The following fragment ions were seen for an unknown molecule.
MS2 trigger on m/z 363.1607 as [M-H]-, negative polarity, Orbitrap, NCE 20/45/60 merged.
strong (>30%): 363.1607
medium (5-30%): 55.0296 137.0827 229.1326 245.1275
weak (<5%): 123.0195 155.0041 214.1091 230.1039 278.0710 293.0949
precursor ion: C16H23N6O2S-
formula: C16H24N6O2S
name: N-{[4-methyl-5-(propan-2-yl)-4H-1,2,4-triazol-3-yl]methyl}-5-(pyrrolidine-1-sulfonyl)pyridin-2-amine
smiles: CC(C)c1nnc(CNc2ccc(S(=O)(=O)N3CCCC3)cn2)n1C
